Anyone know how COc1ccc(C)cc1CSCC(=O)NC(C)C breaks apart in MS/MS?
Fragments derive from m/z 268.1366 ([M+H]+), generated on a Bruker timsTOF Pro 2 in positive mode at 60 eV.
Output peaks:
[[77.0391,100](C6H5+) [79.0546,78](C6H7+) [103.0547,57](C8H7+) [105.0705,62](C8H9+)]
CCS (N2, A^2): 162.0
